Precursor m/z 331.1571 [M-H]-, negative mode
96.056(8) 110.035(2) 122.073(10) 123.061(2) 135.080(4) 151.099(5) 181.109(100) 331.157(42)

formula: C17H21FN4O2
fragments: 181.109 C8H13N4O-, 151.099 C7H11N4-, 135.080 C9H11O-, 122.073 C6H8N3-, 96.056 C4H6N3-
smiles: c1(CC(=O)NCC2CCOC2c2nnc(C)[nH]2)cc(C)ccc1F
instrument: Bruker timsTOF Pro 2
collision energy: stepped 20/40/60 eV
ccs: 187.9
